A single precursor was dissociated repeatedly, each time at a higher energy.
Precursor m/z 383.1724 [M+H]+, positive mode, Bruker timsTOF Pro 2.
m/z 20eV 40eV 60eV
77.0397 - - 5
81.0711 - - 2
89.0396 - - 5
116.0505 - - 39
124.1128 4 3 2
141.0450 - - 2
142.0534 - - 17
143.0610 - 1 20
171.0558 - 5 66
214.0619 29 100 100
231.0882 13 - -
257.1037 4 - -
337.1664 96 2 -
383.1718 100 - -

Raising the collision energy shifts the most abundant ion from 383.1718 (C20H23N4O4+) to 214.0619 (C11H8N3O2+).
Assign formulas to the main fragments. 337.1664 C19H21N4O2+, 231.0882 C11H11N4O2+, 214.0619 C11H8N3O2+, 171.0558 C10H7N2O+, 143.0610 C9H7N2+, 142.0534 C9H6N2+, 116.0505 C8H6N+
Elemental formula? C20H22N4O4
Any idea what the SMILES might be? NC(=O)c1cc(C(=O)N2C(C(=O)O)CC3CCCCC32)nn1-c1ccccc1
